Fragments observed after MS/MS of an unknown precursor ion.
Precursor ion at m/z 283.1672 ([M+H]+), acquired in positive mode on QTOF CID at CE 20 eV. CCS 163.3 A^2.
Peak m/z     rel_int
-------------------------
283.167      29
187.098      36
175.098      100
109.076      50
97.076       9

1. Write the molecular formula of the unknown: C15H18N6
2. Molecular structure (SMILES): Cc1n[nH]c(C)c1CNc1cccc(-c2ncn(C)n2)c1
